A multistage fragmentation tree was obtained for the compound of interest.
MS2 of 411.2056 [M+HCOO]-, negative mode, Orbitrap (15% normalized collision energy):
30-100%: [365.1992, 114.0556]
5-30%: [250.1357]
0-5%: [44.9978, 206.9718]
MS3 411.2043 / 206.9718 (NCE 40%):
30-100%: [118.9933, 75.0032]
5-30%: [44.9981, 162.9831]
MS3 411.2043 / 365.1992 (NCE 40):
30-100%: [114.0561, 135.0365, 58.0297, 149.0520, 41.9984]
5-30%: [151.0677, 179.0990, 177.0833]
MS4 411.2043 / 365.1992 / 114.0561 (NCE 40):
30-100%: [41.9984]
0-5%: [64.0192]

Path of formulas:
C19H28FN4O5-, minus CH2O2 gives C18H26FN4O3-, minus C13H18FN3O gives C5H8NO2-
What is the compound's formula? C18H27FN4O3. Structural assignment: c1cc(F)cc(NC(=O)NC(C)(C)CO)c1N1CCCN(C(C)=O)CC1.
